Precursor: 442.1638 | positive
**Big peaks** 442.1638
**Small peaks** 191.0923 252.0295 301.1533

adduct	[M+H]+
candidate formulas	C17H29FNO9P (+0.3 ppm), C22H24ClN5O3 (-0.6 ppm), C17H33Cl2F3NO2P (-2.9 ppm); 102 CHNOPSFCl formulas within 5 ppm
formula	C22H24ClN5O3
groups	amide, benzene ring, pyridine, piperazine, aryl chloride
name	2-{4-[2-(4-CHLORO-2-METHYLPHENOXY)ACETYL]PIPERAZIN-1-YL}-4-ETHYL-3H,4H-PYRIDO[3,4-B]PYRAZIN-3-ONE
smiles	CCn1c(=O)c(N2CCN(C(=O)COc3ccc(Cl)cc3C)CC2)nc2ccncc21
instrument	Orbitrap ID-X
collision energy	20% (normalized)
